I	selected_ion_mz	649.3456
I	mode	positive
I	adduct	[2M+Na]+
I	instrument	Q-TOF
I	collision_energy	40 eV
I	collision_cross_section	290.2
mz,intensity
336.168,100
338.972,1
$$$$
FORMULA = C18H23N3O2
PRECURSOR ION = C36H46N6NaO4+
